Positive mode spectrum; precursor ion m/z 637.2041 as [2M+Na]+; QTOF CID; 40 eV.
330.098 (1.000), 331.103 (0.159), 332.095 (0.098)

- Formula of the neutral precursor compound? C15H18ClN3O2
- Interpreted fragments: 330.098 C15H18ClN3NaO2+
- In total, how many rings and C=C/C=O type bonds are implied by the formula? 8
